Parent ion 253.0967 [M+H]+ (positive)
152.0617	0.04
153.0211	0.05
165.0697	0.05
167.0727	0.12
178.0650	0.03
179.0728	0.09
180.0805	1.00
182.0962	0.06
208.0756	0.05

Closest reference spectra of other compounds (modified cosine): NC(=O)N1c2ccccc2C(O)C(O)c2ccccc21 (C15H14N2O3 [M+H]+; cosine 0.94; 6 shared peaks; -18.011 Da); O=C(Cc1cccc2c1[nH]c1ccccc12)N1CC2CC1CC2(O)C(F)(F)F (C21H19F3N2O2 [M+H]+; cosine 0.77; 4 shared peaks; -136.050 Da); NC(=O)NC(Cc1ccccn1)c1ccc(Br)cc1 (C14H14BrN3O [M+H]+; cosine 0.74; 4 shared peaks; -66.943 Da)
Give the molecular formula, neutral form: C15H12N2O2
Major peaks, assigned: 208.0756 C14H10NO+, 182.0962 C13H12N+, 180.0805 C13H10N+, 179.0728 C13H9N+, 178.0650 C13H8N+, 167.0727 C12H9N+, 165.0697 C13H9+, 152.0617 C12H8+
Annotated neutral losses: CH3NO (formamide (or NH3 + CO)) to 208.0756
What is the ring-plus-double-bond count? 11
What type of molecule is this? Dibenzazepines
Groups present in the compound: ketone; urea; benzene ring
Give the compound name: Oxcarbazepine
Proposed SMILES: c12ccccc1N(C(N)=O)c1ccccc1C(=O)C2
MS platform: Orbitrap ID-X
CE: NCE 60%
